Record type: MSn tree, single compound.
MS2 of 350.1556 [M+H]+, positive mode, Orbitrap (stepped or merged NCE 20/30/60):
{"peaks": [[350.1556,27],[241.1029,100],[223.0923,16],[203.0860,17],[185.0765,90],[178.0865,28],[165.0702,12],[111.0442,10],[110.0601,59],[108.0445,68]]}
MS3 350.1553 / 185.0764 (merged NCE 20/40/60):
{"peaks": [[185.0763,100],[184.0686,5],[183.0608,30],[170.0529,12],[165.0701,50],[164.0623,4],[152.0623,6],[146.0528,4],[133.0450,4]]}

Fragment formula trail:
C22H21FNO2+, minus C9H11NO2 gives C13H10F+
1. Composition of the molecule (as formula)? C22H20FNO2
2. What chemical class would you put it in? Biphenyls and derivatives
3. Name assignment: CMPD1
4. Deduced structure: c1cc(CCCC(=O)Nc2ccc(O)cc2)ccc1-c1ccccc1F
